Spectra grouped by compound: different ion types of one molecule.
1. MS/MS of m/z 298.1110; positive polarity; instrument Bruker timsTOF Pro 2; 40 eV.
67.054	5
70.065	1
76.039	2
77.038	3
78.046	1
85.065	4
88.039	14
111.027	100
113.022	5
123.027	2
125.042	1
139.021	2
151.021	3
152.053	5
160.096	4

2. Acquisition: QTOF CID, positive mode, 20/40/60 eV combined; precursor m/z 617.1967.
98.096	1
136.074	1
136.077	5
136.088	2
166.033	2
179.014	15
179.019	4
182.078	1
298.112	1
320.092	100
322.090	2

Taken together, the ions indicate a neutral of 297.1037 from 298.1110 as [M+H]+; 297.1037 from 617.1967 as [2M+Na]+.
formula: C14H19NO4S
fragments: from the [2M+Na]+ precursor, 320.092 C14H19NNaO4S+; 136.077 C8H10NO+
smiles: N(CC(=O)O)(C(=O)Cc1ccc(C)s1)C1CCOCC1
